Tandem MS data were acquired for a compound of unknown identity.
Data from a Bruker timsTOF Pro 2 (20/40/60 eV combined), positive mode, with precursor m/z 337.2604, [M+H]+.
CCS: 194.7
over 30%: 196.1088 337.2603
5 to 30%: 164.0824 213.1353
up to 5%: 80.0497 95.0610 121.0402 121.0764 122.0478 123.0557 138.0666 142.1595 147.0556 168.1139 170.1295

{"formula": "C18H32N4O2", "smiles": "COCCn1nc(C)c(NC(=O)NC(C)CC2CCCCC2)c1C"}
